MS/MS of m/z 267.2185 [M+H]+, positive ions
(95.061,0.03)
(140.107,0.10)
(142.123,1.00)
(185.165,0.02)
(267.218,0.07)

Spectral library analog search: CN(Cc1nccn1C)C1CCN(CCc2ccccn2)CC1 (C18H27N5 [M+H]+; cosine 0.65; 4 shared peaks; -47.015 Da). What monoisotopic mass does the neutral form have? 266.2107. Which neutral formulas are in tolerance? C14H26N4O (+2.1 ppm), C11H27FN4O2 (-2.2 ppm), C7H23FN10 (+7.9 ppm). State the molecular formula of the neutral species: C14H26N4O. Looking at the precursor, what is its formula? C14H27N4O+. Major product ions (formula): 142.123 C8H16NO+; 140.107 C8H14NO+; 95.061 C5H7N2+. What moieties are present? alcohol; tertiary amine; piperidine; imidazole. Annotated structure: N1(CCO)CCC(CN(C)Cc2nccn2C)CC1. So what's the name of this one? 2-[4-({methyl[(1-methyl-1H-imidazol-2-yl)methyl]amino}methyl)piperidin-1-yl]ethan-1-ol. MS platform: Bruker timsTOF Pro 2. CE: 20 eV. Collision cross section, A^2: 157.9.
